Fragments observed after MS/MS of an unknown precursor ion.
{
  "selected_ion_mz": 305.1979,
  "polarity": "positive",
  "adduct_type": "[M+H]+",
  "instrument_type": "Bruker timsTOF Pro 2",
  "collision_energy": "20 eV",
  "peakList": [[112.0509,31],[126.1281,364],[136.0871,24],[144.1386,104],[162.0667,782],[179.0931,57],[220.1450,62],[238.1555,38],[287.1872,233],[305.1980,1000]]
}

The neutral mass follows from [M+H]+ as 305.1979 - 1.0073 = 304.1906 Da.
For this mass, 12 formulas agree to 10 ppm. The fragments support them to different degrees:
C13H25FN4O3 -1.5 ppm, 29%
C16H24N4O2 +2.3 ppm, 100%
C11H25ClN8 +5.1 ppm, 73%
C9H21FN10O +7.4 ppm, 35%
C13H28N4O2S -8.8 ppm, 29%
Evidence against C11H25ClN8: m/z 287.1872 is matched only by C16H23N4O+ from C16H24N4O2.
Best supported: C16H24N4O2, mass error +2.3 ppm, RDBE 7.
Major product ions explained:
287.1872 C16H23N4O+, loss of water (H2O)
179.0931 C8H11N4O+, loss of C8H14O
162.0667 C8H8N3O+, loss of C8H17NO
144.1386 C8H18NO+, loss of C8H7N3O
126.1281 C8H16N+, loss of C8H9N3O2
Structural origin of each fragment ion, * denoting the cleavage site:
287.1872 *C1(CNC(=O)Nc2cnc(C3CC3)nc2)CCCCCC1
179.0931 *NC(=O)Nc1cnc(C2CC2)nc1
162.0667 *C(=O)Nc1cnc(C2CC2)nc1
144.1386 *NCC1(O)CCCCCC1
The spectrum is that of 3-(2-cyclopropylpyrimidin-5-yl)-1-[(1-hydroxycycloheptyl)methyl]urea, C16H24N4O2, SMILES OC1(CNC(=O)Nc2cnc(C3CC3)nc2)CCCCCC1.
